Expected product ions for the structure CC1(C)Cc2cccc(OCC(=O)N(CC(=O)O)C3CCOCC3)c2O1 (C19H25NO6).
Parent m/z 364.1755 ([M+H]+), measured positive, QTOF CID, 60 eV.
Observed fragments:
ProductMz: 77.039; 79.055; 91.055; 103.055; 105.034; 107.050; 117.071; 119.050; 119.086; 121.029; 128.063; 128.072; 129.070; 131.050; 131.086; 135.045; 147.081; 149.060; 159.081; 177.092
Intensity: 10; 6; 28; 3; 5; 7; 3; 3; 12; 4; 3; 3; 3; 4; 4; 100; 5; 9; 4; 4
label: C6H5+; C6H7+; C7H7+; C8H7+; C7H5O+; C7H7O+; C9H9+; C8H7O+; C9H11+; C7H5O2+; C10H8+; C6H10NO2+; C10H9+; C9H7O+; C10H11+; C8H7O2+; C10H11O+; C9H9O2+; C11H11O+; C11H13O2+
Collision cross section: 187.4
